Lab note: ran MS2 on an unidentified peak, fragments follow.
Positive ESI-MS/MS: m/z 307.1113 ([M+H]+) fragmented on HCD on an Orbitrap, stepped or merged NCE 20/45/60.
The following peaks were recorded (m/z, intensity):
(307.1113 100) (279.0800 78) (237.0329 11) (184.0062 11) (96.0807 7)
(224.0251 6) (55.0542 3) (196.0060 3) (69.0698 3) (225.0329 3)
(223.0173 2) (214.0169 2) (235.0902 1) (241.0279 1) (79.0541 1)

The [M+H]+ assignment implies a neutral mass of 307.1113 - 1.0073 = 306.1040 Da.
formula_candidates=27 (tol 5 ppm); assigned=C15H18N2O3S; error=+0.7 ppm; rdbe=8
The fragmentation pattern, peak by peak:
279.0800 C13H15N2O3S+, loss of ethylene (C2H4)
237.0329 C10H9N2O3S+, loss of C5H10
224.0251 C9H8N2O3S+, loss of C6H11
55.0542 C4H7+, loss of C11H12N2O3S
Spectrum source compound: CCOC(=O)c1sc2nc3n(c(=O)c2c1C)CCCCC3, C15H18N2O3S.
